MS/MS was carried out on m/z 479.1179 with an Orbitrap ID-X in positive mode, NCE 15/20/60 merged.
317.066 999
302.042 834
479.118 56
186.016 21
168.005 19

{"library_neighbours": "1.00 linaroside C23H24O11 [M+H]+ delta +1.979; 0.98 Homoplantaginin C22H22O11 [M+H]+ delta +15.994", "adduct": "[M+H]+", "candidate_formulas": "C22H22O12 (-1.1 ppm), C14H23ClF4N8S2 (-1.2 ppm), C15H27O15P (+3.9 ppm), C18H23F5O7S (+4.5 ppm), C23H24ClFN2O4S (-4.8 ppm); 226 CHNOPSFCl formulas within 5 ppm", "formula": "C22H22O12", "fragments": "317.066 C16H13O7+, 302.042 C15H10O7+", "neutral_losses": "C6H10O5 (an anhydrohexose) to 317.066", "np_class": "Shikimates and Phenylpropanoids / Flavonoids", "name": "Nepitrin", "smiles": "o1c(-c2ccc(O)c(O)c2)cc(=O)c2c(O)c(OC)c(OC3OC(CO)C(O)C(O)C3O)cc12", "reported_from": "Salvia rosmarinus, Pentanema britannicum, Salvia officinalis and 5 more"}
